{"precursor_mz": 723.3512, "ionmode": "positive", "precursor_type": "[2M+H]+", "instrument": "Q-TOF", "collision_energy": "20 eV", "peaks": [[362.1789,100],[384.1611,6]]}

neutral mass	361.1712
formula	C20H27NO3S
fragments	362.1789 C20H28NO3S+
